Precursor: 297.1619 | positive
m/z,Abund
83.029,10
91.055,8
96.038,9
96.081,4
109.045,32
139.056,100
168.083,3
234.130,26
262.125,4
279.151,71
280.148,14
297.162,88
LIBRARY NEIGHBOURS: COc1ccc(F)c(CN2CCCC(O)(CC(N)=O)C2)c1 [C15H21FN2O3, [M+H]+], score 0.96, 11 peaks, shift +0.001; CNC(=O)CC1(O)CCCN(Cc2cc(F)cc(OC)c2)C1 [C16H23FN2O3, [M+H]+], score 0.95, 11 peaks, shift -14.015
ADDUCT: [M+H]+
FORMULA: C15H21FN2O3
PRECURSOR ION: C15H22FN2O3+
SMILES: COc1cc(F)cc(CN2CCCC(O)(CC(N)=O)C2)c1
NAME: 2-{1-[(3-fluoro-5-methoxyphenyl)methyl]-3-hydroxypiperidin-3-yl}acetamide
INSTRUMENT: Bruker timsTOF Pro 2
COLLISION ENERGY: 20/40/60 eV combined
CCS: 168.8
